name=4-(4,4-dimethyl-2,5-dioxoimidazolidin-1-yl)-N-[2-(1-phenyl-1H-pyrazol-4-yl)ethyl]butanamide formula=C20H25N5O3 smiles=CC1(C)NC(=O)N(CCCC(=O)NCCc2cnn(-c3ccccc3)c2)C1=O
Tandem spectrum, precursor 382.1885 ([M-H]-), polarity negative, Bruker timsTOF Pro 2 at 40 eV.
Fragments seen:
large (>30%):
127.0517 [C5H7N2O2-]
medium (5-30%):
169.0775 [C11H9N2-] 186.1052 [C11H12N3-] 367.1651 [C19H21N5O3-]
small (<5%):
169.0981 [C8H13N2O2-]
